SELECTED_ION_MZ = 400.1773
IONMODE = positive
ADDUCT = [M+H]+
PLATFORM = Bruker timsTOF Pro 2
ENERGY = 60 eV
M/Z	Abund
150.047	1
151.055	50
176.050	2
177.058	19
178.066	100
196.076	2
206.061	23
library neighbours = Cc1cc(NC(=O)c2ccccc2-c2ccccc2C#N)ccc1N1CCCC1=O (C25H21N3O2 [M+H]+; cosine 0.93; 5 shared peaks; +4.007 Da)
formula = C23H21N5O2
smiles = N#Cc1ccccc1-c1ccccc1C(=O)N1CCCC(c2n[nH]cc2C(N)=O)C1
